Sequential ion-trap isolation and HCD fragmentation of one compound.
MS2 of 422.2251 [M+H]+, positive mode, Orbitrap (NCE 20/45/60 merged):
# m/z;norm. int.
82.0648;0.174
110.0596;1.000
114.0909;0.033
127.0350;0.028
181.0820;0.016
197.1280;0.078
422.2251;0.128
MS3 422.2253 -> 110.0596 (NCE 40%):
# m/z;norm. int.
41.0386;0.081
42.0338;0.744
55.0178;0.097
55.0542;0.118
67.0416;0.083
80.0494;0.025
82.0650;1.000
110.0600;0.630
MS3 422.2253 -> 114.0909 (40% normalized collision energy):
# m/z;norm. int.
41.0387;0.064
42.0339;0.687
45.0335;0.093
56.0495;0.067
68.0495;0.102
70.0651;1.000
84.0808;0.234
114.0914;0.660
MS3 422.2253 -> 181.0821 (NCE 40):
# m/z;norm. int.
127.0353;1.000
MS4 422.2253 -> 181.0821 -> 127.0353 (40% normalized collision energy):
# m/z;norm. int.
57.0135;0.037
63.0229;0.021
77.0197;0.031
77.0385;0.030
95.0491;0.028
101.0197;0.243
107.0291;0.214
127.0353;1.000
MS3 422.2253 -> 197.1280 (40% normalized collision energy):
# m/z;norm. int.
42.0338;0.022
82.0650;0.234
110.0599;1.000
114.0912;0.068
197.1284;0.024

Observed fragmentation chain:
C22H30F2N3O3+ -(C16H22F2N2O2)-> C6H8NO+
C22H30F2N3O3+ -(C16H18F2N2O2)-> C6H12NO+
C22H30F2N3O3+ -(C11H19N3O3)-> C11H11F2+ -(C4H6)-> C7H5F2+
C22H30F2N3O3+ -(C12H13F2NO)-> C10H17N2O2+
Q: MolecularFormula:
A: C22H29F2N3O3
Q: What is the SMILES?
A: O=C1CC(NC(=O)C2(c3ccc(F)cc3F)CCCC2)CN1CCN1CCOCC1
